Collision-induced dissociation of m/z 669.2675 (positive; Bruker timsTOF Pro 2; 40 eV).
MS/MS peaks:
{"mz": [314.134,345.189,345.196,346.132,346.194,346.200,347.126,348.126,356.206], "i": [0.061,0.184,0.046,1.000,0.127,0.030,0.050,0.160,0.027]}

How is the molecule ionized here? [2M+Na]+
Which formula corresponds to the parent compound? C16H22ClN3O2
